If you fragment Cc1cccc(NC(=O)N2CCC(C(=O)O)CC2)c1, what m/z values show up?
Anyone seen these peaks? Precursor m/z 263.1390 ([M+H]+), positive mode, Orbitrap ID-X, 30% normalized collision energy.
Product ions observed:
big peaks (30-100%): 112.0754	130.0860
mid-size peaks (5-30%): 84.0805	156.0652	128.0703
small peaks (0-5%): 263.1386	110.0598	134.0598
